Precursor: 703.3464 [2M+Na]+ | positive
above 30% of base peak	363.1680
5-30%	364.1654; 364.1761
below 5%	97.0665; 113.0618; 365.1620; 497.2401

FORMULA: C20H24N2O3
GROUPS: amide; methoxy; aniline nitrogen; benzene ring; pyrrolidine
SMILES: COCc1ccccc1C(=O)NC1CCN(c2ccccc2OC)C1
INSTRUMENT: Bruker timsTOF Pro 2
COLLISION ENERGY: 20 eV
CCS: 253.7
